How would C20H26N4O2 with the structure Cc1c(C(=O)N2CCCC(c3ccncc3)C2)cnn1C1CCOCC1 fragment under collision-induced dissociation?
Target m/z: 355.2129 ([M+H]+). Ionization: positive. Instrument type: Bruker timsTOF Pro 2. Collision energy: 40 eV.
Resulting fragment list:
109.040 | 0.71 "C5H5N2O+",
120.081 | 1.00 "C8H10N+",
130.066 | 0.06 "C9H8N+",
131.073 | 0.12 "C9H9N+",
132.080 | 0.08 "C9H10N+",
144.081 | 0.10 "C10H10N+",
146.097 | 0.86 "C10H12N+",
163.123 | 0.09 "C10H15N2+",
193.098 | 0.66 "C10H13N2O2+",
271.155 | 0.12 "C15H19N4O+",
283.155 | 0.05 "C16H19N4O+",
355.213 | 0.07 "C20H27N4O2+"
Ion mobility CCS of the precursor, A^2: 198.3
